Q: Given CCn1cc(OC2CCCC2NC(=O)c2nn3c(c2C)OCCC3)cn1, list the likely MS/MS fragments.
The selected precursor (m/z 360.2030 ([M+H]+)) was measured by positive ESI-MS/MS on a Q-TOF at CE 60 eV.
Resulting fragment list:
above 30% of base peak: m/z 165.067 [C8H9N2O2+]
5-30%: m/z 80.013 [C4H2NO+] 109.040 [C5H5N2O+] 137.035 [C6H5N2O2+]
below 5%: m/z 82.029 [C4H4NO+] 109.077 [C6H9N2+]
